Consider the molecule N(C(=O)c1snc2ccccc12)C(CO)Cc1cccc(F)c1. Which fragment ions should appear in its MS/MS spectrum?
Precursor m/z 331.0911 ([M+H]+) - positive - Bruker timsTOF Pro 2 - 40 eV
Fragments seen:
- 109.011 | 4.0,
- 109.045 | 11.0,
- 115.055 | 2.0,
- 134.006 | 12.5,
- 135.061 | 6.7,
- 136.022 | 100.0,
- 162.001 | 97.5
Ion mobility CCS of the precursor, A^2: 173.3
